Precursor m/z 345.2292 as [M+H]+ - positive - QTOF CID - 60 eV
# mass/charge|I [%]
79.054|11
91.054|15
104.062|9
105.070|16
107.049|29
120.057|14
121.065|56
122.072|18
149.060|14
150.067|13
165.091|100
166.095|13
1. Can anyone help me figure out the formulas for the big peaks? 165.091 C10H13O2+, 121.065 C8H9O+, 107.049 C7H7O+
2. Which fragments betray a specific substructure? 121.065 = methoxybenzyl; 107.049 = hydroxybenzyl; 91.054 = benzyl/tropylium
3. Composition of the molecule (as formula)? C19H28N4O2
4. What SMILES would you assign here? COc1cc(C)c(CN(C)Cc2nnc3n2CCCCC3)cc1OC
